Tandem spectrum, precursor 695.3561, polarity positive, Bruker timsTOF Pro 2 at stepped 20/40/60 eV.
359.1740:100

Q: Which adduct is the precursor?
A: [2M+Na]+
Q: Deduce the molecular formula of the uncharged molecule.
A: C21H24N2O2
Q: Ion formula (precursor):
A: C42H48N4NaO4+
Q: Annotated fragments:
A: 359.1740 C21H24N2NaO2+
